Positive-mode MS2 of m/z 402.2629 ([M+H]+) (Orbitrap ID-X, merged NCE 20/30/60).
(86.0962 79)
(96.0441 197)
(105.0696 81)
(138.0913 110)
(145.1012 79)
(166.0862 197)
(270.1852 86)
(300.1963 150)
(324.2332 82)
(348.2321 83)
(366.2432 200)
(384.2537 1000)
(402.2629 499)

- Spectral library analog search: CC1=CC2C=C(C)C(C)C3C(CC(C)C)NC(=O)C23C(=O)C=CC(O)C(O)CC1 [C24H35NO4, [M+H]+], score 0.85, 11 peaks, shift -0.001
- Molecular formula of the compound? C24H35NO4
- PRECURSOR_FORMULA: C24H36NO4+
- What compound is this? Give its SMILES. C12C3OC(C)(CCC3O)C1CC(=O)C13C(=O)NC(CC(C)C)C1C(C)C(C)=CC23
